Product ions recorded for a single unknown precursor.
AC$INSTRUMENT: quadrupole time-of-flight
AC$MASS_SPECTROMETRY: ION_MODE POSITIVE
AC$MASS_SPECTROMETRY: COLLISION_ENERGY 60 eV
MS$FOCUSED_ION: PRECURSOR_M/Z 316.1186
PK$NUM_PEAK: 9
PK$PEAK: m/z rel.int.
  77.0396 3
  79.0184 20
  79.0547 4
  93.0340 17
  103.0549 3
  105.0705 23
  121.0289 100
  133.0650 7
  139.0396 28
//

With [M+H]+ as the ion type, we get M = 316.1186 - 1.0073 = 315.1113.
Within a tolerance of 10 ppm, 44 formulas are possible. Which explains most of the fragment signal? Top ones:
C10H17N7O3S -0.1 ppm, 100%
C14H18FNO6 -1.6 ppm, 100%
C17H17NO5 +2.1 ppm, 100%
Result: C17H17NO5 (+2.1 ppm, RDBE 10). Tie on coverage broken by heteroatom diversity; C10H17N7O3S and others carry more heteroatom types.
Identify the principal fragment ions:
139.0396 C7H7O3+, loss of C10H11NO2
121.0289 C7H5O2+, loss of C10H13NO3
105.0705 C8H9+, loss of C9H9NO5
93.0340 C6H5O+, loss of C11H13NO4
79.0184 C5H3O+, loss of C12H15NO4
Structural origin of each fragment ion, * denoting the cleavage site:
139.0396 *Cc1cc(C(=O)O)c(C)o1
121.0289 *Cc1cc(C(*)=O)c(C)o1
79.0184 *c1cc(*)c(C)o1
The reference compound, C(NC(=O)C1COc2ccccc2C1)c1cc(C(=O)O)c(C)o1, has the formula C17H17NO5.
